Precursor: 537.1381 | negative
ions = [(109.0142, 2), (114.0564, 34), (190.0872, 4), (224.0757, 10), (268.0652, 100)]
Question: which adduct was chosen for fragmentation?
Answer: [2M-H]-
Question: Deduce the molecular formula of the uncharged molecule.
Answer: C12H15NO4S
Question: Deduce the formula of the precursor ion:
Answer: C24H29N2O8S2-
Question: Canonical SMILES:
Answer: O=C(O)CC(NC(=O)C1CCOC1)c1cccs1
Question: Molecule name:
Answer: 3-[(oxolan-3-yl)formamido]-3-(thiophen-2-yl)propanoic acid
Question: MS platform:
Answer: Bruker timsTOF Pro 2
Question: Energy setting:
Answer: 40 eV
Question: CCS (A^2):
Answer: 219.9
